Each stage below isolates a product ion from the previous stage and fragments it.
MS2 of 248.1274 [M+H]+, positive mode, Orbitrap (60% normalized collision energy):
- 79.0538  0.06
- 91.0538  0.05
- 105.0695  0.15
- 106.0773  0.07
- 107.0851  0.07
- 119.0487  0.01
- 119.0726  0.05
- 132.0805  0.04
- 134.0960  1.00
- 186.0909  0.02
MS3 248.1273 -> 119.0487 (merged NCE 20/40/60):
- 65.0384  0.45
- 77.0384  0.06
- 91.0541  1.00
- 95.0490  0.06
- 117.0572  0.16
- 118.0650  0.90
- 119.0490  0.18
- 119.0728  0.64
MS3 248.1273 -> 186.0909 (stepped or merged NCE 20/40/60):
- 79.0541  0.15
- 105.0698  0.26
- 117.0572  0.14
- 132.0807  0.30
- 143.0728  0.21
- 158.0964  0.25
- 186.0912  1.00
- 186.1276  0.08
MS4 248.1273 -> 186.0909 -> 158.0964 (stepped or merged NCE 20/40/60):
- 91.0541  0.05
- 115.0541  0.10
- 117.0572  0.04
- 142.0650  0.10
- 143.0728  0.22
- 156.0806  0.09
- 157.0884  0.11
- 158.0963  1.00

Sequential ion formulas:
C14H18NO3+ -(C2H6O2)-> C12H12NO+ -(CO)-> C11H12N+
1. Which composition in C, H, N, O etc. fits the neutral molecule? C14H17NO3
2. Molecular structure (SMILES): C1C(C(=O)O)CCC(=O)N1c1ccc(C)c(C)c1
